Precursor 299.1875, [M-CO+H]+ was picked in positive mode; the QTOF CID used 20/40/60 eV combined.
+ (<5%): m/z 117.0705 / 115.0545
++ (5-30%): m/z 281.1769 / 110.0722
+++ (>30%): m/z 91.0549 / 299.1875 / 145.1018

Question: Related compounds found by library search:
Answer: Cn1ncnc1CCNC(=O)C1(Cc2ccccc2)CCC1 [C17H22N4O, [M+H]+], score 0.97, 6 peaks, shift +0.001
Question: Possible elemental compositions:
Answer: C13H25F3N4S (-0.2 ppm), C12H28Cl2N6 (-0.3 ppm), C18H22N4O2 (+2.6 ppm), C15H23F5N2 (-9.2 ppm); 33 CHNOPSFCl formulas within 10 ppm
Question: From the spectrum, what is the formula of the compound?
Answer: C18H22N4O2
Question: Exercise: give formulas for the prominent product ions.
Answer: 281.1769 C17H21N4+, 110.0722 C5H8N3+, 91.0549 C7H7+
Question: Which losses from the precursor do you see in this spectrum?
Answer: H2O (water) to 281.1769
Question: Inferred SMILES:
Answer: COCc1nc2n(n1)CC(NC(=O)c1cccc3c1CCC3)CC2
